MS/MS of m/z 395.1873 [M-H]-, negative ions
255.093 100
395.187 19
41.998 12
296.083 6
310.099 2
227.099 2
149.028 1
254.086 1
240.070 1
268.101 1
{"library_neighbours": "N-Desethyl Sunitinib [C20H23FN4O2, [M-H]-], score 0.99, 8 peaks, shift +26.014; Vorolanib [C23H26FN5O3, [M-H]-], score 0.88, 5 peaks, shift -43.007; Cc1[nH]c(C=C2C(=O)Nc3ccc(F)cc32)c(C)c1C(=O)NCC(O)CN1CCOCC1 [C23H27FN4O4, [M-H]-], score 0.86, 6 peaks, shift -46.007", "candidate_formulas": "C16H32N2O7S (+3.9 ppm), C22H25FN4O2 (-4.0 ppm), C13H27F2N8O2P (-4.3 ppm), C14H27ClF2N8O (-4.7 ppm), C18H29N4O4P (+4.9 ppm); 40 CHNOPSFCl formulas within 5 ppm", "formula": "C22H25FN4O2", "fragments": "41.998 CNO-", "smiles": "C1(=O)Nc2ccc(F)cc2C1=Cc1[nH]c(C)c(C(=O)NCCN2CCCC2)c1C", "name": "Toceranib", "instrument": "Orbitrap ID-X", "collision_energy": "NCE 45"}
